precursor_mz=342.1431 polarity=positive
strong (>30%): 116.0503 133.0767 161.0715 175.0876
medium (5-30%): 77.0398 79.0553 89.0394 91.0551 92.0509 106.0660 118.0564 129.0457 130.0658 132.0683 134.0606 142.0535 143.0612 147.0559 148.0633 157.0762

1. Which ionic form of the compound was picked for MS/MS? [M+H]+
2. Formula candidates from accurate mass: C18H22ClF2NO (+0.1 ppm), C16H18F3N3O2 (+2.1 ppm), C19H17F2N3O (+5.4 ppm), C10H21ClFN7O3 (-5.9 ppm), C13H19N5O6 (+6.7 ppm); 58 CHNOPSFCl formulas within 10 ppm
3. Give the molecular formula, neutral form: C16H18F3N3O2
4. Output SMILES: C=CCN(CC(F)(F)F)C(=O)CCc1c(C)[nH]c(=O)c(C#N)c1C
5. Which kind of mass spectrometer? Bruker timsTOF Pro 2
6. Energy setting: 60 eV
7. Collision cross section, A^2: 174.6
